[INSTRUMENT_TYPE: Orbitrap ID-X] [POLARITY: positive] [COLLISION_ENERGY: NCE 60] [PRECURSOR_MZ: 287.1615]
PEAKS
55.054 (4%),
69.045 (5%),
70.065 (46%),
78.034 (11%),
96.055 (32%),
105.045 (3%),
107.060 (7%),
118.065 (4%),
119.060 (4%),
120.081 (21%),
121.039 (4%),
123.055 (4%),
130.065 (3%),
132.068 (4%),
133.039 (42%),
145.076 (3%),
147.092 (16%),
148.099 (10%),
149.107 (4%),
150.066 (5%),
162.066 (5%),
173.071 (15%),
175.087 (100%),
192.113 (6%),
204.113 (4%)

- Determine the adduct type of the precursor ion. [M+H]+
- Proposed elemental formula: C14H18N6O
- Output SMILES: Cn1ncc(CNC(=O)c2ccc(N3CCCC3)nc2)n1
